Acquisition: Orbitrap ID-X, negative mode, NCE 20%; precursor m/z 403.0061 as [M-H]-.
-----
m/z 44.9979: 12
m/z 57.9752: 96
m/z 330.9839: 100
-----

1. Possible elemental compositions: C17H12N2O6S2 (-0.7 ppm), C23H10F2OS2 (-1.8 ppm), C12H12F3O10P (+3.4 ppm); 135 CHNOPSFCl formulas within 5 ppm
2. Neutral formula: C17H12N2O6S2
3. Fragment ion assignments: 330.9839 C14H7N2O4S2-; 57.9752 CNS-; 44.9979 CHO2-
4. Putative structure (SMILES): O=C(O)CCN1C(=O)C(=Cc2ccc(-c3ccc([N+](=O)[O-])cc3)o2)SC1=S
